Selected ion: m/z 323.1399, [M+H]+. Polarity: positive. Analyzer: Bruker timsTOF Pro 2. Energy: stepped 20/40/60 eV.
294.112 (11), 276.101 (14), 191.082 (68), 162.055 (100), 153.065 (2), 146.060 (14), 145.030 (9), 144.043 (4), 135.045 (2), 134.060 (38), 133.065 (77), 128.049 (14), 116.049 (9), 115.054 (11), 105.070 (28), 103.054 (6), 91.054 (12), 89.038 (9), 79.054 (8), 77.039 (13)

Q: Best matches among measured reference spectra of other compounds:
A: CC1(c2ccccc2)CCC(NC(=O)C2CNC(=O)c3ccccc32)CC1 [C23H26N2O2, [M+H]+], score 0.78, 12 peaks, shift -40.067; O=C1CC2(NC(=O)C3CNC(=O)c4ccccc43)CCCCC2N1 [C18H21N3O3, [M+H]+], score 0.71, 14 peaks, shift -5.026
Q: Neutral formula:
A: C19H18N2O3
Q: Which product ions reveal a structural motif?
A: 91.054 = benzyl/tropylium; 77.039 = phenyl
Q: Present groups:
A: amide, lactam, alcohol, benzene ring
Q: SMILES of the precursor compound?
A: O=C1NCC(C(=O)NC2c3ccccc3CC2O)c2ccccc21
